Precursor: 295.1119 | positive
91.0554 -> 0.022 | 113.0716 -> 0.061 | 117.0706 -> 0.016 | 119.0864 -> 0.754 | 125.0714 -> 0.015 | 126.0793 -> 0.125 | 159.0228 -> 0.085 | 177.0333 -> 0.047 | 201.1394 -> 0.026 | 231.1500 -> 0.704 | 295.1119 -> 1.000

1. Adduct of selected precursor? [M+H]+
2. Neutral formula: C14H18N2O3S
3. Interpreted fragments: 119.0864 C9H11+, 113.0716 C5H9N2O+
4. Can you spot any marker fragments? 91.0554 = benzyl/tropylium
5. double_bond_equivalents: 7
6. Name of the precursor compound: {1-methyl-2-[2-(4-methylphenyl)ethanesulfonyl]-1H-imidazol-5-yl}methanol
7. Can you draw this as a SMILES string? Cc1ccc(CCS(=O)(=O)c2ncc(CO)n2C)cc1
8. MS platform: Bruker timsTOF Pro 2
9. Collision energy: 20 eV
10. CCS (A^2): 160.3
